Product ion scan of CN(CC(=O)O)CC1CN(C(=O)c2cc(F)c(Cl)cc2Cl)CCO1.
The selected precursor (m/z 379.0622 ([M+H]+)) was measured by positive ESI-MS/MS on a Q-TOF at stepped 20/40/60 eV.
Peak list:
|| m/z || I(rel) ||
|| 379.0628 || 100 ||
|| 190.9473 || 83 ||
|| 128.0709 || 68 ||
|| 162.9517 || 18 ||
|| 333.0582 || 10 ||
|| 82.0650 || 7 ||
|| 100.0756 || 5 ||
|| 102.0534 || 5 ||
|| 234.9721 || 4 ||
|| 74.0585 || 4 ||
|| 84.0811 || 3 ||
|| 70.0655 || 3 ||
|| 233.9907 || 2 ||
